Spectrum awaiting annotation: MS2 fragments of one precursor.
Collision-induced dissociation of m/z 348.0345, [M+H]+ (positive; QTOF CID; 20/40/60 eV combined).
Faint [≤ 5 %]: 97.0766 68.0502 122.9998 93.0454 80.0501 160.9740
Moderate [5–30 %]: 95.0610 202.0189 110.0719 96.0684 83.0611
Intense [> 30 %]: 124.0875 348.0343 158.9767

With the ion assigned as [M+H]+, the free molecule has mass 348.0345 - 1.0073 = 347.0272.
Of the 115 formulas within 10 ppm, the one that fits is C13H15Cl2N3O2S (+2.9 ppm, RDBE 7).
Breaking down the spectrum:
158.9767 C7H5Cl2+, loss of C6H11N3O2S
124.0875 C6H10N3+, loss of C7H6Cl2O2S
110.0719 C5H8N3+, loss of C8H8Cl2O2S
96.0684 C5H8N2+, loss of C8H8Cl2NO2S
95.0610 C5H7N2+, loss of C8H9Cl2NO2S
Parts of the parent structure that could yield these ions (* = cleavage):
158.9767 *Cc1c(Cl)cccc1Cl
124.0875 *N(C)Cc1cnn(C)c1
96.0684 *Cc1cnn(C)c1
95.0610 *Cc1cnn(C)c1
It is 1-(2,6-dichlorophenyl)-N-methyl-N-[(1-methyl-1H-pyrazol-4-yl)methyl]methanesulfonamide, C13H15Cl2N3O2S; SMILES string CN(Cc1cnn(C)c1)S(=O)(=O)Cc1c(Cl)cccc1Cl.
A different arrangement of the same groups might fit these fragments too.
